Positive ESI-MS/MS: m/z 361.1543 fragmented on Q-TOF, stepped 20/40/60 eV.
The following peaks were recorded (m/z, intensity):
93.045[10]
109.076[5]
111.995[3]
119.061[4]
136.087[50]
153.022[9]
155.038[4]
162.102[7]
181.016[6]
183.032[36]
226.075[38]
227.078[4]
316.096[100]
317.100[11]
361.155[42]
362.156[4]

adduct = [M+H]+
formula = C17H21ClN6O
rdbe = 10
name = 5-chloro-N,N-dimethyl-6-[4-(3-methylpyrazin-2-yl)piperazin-1-yl]pyridine-3-carboxamide
smiles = Cc1nccnc1N1CCN(c2ncc(C(=O)N(C)C)cc2Cl)CC1
